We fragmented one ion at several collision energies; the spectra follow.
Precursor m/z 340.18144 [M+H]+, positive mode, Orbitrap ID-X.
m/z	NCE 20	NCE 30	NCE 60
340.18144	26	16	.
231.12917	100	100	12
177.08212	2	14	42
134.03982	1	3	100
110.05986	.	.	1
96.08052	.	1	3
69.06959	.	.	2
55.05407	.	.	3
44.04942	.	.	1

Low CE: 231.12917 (C14H16FN2+) most intense. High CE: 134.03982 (C8H5FN+) most intense.
fragments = 231.12917 C14H16FN2+, 177.08212 C10H10FN2+, 134.03982 C8H5FN+
formula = C20H22FN3O
smiles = Cc1cc(OCC2CCCN(Cc3ccc(C#N)cc3F)C2)ccn1
